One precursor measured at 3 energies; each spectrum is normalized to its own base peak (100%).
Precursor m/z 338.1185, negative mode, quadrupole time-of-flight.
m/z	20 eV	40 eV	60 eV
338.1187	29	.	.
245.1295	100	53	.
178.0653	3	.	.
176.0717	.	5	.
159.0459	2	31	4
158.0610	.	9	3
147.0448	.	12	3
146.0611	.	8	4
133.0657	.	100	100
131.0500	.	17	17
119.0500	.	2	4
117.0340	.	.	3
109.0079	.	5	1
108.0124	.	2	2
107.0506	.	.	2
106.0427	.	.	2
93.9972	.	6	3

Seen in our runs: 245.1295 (C14H17N2O2-) tops the low-energy scan, 133.0657 (C9H9O-) tops the high-energy scan.
Adduct: [M-H]-
Fragments: 245.1295 C14H17N2O2-; 159.0459 C10H7O2-; 147.0448 C9H7O2-; 133.0657 C9H9O-; 131.0500 C9H7O-
Formula: C15H21N3O4S
Name: 4-(3,4-dihydro-2H-1-benzopyran-3-carbonyl)-N-methylpiperazine-1-sulfonamide
Smiles: CNS(=O)(=O)N1CCN(C(=O)C2COc3ccccc3C2)CC1
